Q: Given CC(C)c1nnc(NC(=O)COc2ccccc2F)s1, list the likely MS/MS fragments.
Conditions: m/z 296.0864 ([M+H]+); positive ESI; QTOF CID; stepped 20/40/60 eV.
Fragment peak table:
296.0870 100
143.0517 70
185.0626 31
156.0596 22
127.0328 12
95.0292 11
128.0293 7
142.0482 7
97.0448 7
87.0263 7
170.0388 7
84.0681 7
125.0401 6
77.0385 6
145.0508 5
116.0042 5
115.0202 5
84.9854 4
75.0233 3
184.0547 3
